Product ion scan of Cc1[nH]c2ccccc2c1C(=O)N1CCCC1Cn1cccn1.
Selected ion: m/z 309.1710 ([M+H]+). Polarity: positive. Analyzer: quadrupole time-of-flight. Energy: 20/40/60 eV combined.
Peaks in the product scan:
m/z | 77.0386 | 84.0809 | 103.0544 | 128.0500 | 130.0656 | 152.1188 | 158.0607 | 241.1335
intensity | 40 | 222 | 94 | 21 | 232 | 511 | 999 | 41
CCS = 173.8
